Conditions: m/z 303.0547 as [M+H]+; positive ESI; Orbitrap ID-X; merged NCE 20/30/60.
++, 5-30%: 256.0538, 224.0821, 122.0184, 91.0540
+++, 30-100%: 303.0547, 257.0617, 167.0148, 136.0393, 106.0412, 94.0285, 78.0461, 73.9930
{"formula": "C13H10N4O3S", "smiles": "O=[N+]([O-])c1ccc(CSc2n[nH]c(-c3ccco3)n2)cc1"}
